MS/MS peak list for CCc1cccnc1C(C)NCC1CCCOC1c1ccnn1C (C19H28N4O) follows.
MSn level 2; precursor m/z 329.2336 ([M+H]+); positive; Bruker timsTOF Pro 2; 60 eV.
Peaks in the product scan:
No.,mz,I(rel)
1,118.066,100
2,134.097,57
3,106.066,8
4,117.058,3
5,91.055,3
6,93.058,3
7,167.119,2
